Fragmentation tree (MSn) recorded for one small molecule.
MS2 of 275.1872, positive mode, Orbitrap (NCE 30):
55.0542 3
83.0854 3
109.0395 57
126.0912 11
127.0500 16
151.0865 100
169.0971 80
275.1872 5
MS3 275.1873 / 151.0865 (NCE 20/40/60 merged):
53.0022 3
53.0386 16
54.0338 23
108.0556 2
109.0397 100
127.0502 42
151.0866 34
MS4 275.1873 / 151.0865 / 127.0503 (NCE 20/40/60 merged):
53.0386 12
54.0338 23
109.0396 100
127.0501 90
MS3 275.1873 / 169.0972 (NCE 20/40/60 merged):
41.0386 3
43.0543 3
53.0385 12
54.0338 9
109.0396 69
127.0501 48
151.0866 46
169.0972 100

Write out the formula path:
C15H23N4O+, minus C7H12N2 gives C8H11N2O+
Note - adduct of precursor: [M+H]+
Determine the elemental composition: C15H22N4O
Elucidated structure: Cc1cc(-c2nc(C3CCCCC3)no2)nn1C(C)C
